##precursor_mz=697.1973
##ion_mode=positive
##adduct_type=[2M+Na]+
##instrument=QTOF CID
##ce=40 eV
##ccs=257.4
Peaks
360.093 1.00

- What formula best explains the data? C16H14F3N3O2
